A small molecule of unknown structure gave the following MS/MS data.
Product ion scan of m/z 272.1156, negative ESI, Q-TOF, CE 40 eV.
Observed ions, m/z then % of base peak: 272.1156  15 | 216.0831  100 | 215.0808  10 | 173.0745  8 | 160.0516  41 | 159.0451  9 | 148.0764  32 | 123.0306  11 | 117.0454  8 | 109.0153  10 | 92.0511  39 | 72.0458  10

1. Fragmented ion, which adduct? [M-H]-
2. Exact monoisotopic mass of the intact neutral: 273.1226
3. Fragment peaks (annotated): 159.0451 C10H7O2-; 148.0764 C9H10NO-; 123.0306 C4H3N4O-; 117.0454 C7H5N2-; 109.0153 C3HN4O-; 92.0511 C6H6N-; 72.0458 C3H6NO-
4. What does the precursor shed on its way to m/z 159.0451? C3H7N5
5. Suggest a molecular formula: C13H15N5O2
6. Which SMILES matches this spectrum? CCC(=O)Nc1cccc(C(=O)Nc2ncnn2C)c1
